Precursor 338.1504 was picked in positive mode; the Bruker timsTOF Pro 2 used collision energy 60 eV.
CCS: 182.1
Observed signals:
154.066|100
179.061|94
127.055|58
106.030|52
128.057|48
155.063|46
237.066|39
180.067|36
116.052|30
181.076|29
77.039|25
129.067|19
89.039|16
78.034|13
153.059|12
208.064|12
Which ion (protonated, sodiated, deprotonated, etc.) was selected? [M+H]+
Which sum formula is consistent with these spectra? C19H19N3O3
In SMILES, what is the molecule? CC1CN(C(=O)c2cc(-c3ccco3)nn2-c2ccccc2)CCO1
